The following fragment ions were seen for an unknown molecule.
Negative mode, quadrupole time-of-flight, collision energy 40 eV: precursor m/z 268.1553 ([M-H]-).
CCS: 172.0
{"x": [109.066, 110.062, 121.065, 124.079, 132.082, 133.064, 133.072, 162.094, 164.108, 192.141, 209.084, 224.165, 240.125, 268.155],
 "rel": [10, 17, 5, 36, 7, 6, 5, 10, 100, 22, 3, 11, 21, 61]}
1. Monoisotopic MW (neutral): 269.1627
2. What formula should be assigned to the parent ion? C14H22NO4-
3. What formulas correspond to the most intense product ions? 240.125 C12H18NO4-, 192.141 C12H18NO-, 164.108 C10H14NO-
4. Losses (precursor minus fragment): C2H4 (ethylene) to 240.125
5. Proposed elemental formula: C14H23NO4
6. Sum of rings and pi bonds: 4
7. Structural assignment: O=C(N1CCC(C(=O)O)CC1)C1(CCOC)CCC1
8. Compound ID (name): 1-[1-(2-methoxyethyl)cyclobutanecarbonyl]piperidine-4-carboxylic acid
